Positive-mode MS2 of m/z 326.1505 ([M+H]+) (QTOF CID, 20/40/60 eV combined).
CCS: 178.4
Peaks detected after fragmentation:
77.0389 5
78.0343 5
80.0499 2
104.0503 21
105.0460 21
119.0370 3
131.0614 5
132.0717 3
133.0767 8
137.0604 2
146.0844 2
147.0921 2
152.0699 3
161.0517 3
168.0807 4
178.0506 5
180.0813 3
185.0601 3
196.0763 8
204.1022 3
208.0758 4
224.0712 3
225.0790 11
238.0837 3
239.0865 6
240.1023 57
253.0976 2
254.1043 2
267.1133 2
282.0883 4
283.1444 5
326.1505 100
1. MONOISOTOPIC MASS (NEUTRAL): 325.1426
2. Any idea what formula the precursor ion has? C18H20N3O3+
3. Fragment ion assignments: 240.1023 C15H14NO2+, 105.0460 C6H5N2+, 104.0503 C7H6N+
4. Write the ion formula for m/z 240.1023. C15H14NO2+
5. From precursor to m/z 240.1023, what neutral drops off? C3H6N2O
6. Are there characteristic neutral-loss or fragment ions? 77.0389 = phenyl
7. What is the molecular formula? C18H19N3O3
8. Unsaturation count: 11
9. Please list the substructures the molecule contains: methoxy, urea, benzene ring, pyridine
10. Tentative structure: CCN1C(=O)NC2CC1(c1cccnc1)Oc1c(OC)cccc12
11. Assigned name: 10-ethyl-6-methoxy-9-(pyridin-3-yl)-8-oxa-10,12-diazatricyclo[7.3.1.0,2,7]trideca-2,4,6-trien-11-one
